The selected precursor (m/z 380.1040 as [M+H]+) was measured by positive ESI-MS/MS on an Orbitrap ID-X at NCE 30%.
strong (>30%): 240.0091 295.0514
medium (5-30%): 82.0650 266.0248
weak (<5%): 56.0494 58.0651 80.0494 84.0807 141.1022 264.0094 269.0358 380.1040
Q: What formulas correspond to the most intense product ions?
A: 295.0514 C13H13Cl2N4+; 266.0248 C12H10Cl2N3+; 240.0091 C10H8Cl2N3+
Q: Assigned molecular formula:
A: C17H19Cl2N5O
Q: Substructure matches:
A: amide; tertiary amine; aniline nitrogen; benzene ring; piperazine; aryl chloride
Q: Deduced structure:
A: O=C(CN1CCN(c2cnc3cc(Cl)c(Cl)cc3n2)CC1)NC1CC1
